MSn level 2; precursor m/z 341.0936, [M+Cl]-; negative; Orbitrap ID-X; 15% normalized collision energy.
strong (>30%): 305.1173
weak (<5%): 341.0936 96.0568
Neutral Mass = 306.1247
Formula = C15H19ClN4O
Fragments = 305.1173 C15H18ClN4O-
